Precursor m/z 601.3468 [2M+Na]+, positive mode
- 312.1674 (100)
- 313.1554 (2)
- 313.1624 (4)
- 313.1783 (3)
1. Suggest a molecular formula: C16H23N3O2
2. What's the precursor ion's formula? C32H46N6NaO4+
3. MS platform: Bruker timsTOF Pro 2
4. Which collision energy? 40 eV
5. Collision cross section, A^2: 256.2
